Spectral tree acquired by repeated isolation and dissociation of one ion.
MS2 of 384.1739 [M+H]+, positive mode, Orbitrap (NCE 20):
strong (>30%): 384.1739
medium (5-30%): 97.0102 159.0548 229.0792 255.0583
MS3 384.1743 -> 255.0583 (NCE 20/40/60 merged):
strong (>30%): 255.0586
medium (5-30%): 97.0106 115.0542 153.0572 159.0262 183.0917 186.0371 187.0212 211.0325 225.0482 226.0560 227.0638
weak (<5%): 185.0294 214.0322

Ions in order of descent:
C21H26N3O2S+ -(C7H15NO)-> C14H11N2OS+
1. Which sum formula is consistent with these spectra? C21H25N3O2S
2. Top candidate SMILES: Cc1nc2cc(C(=O)NC(C)C3CCCCO3)ccc2n1Cc1ccsc1
3. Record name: 2-methyl-N-[1-(oxan-2-yl)ethyl]-1-[(thiophen-3-yl)methyl]-1H-1,3-benzodiazole-5-carboxamide
